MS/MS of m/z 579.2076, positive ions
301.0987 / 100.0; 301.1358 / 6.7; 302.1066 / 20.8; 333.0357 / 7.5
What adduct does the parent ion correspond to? [2M+Na]+. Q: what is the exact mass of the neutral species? 278.1089. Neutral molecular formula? C14H18N2O2S. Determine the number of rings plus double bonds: 7. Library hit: 3-ethyl-4-[2-(phenylsulfanyl)acetyl]piperazin-2-one. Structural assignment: CCC1C(=O)NCCN1C(=O)CSc1ccccc1. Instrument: Bruker timsTOF Pro 2. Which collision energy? stepped 20/40/60 eV. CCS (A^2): 277.1.
